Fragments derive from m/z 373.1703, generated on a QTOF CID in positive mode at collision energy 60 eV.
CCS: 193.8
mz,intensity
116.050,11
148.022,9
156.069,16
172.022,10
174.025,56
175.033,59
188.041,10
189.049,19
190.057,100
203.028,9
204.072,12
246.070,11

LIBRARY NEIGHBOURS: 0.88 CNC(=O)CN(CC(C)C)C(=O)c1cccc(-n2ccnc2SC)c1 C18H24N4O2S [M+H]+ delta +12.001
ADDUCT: [M+H]+
NEUTRAL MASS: 372.1620
CANDIDATE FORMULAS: C19H30ClO3P (+2.5 ppm), C19H24N4O2S (+2.8 ppm), C12H27ClFN6O2P (+6.6 ppm), C13H29N2O8P (-8.4 ppm); 81 CHNOPSFCl formulas within 10 ppm
FORMULA: C19H24N4O2S
FRAGMENTS: 190.057 C10H10N2S+, 189.049 C10H9N2S+, 175.033 C9H7N2S+, 174.025 C9H6N2S+, 156.069 C10H8N2+
SMILES: c1cn(-c2cccc(C(=O)N(CCC(=C)C)CC(=O)NC)c2)c(SC)n1
